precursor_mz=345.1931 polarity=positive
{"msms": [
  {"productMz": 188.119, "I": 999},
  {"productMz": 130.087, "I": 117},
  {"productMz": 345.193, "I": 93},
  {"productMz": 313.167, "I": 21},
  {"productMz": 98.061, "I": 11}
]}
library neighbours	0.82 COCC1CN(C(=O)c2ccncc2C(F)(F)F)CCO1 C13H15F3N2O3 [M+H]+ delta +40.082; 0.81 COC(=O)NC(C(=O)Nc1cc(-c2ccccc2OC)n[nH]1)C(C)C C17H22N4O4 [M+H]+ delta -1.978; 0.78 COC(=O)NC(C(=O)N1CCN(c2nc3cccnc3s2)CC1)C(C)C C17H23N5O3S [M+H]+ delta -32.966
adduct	[M+H]+
formula	C18H24N4O3
groups	amide, methoxy, carbamate, benzene ring, pyrazole
smiles	COC(=O)NC(C(=O)Nc1cc(-c2cc(C)cc(C)c2)n[nH]1)C(C)C
name	methyl N-(1-{[3-(3,5-dimethylphenyl)-1H-pyrazol-5-yl]carbamoyl}-2-methylpropyl)carbamate
instrument	Bruker timsTOF Pro 2
collision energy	20 eV
ccs	191.4
